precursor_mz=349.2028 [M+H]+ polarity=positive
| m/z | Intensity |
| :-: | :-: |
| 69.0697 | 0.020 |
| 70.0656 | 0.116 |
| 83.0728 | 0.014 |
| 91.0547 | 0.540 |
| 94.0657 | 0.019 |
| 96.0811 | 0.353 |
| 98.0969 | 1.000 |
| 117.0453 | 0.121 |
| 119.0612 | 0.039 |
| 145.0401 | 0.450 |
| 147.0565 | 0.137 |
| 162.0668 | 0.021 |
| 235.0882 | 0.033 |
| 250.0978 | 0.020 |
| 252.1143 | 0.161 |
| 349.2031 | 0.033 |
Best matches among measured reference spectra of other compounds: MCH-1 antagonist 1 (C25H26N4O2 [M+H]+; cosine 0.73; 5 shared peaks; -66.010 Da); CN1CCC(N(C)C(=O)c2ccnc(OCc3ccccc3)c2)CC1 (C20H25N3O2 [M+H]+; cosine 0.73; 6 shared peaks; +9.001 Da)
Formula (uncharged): C21H24N4O
Determine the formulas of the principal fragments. 252.1143 C15H14N3O+, 147.0565 C8H7N2O+, 145.0401 C8H5N2O+, 117.0453 C7H5N2+, 98.0969 C6H12N+, 96.0811 C6H10N+, 91.0547 C7H7+, 70.0656 C4H8N+
Marker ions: 91.0547 = benzyl/tropylium
Proposed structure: n1ccn2cc(C(=O)N(Cc3ccccc3)C3CCN(C)CC3)ccc12
MS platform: Bruker timsTOF Pro 2
Energy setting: 40 eV
CCS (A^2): 188.9
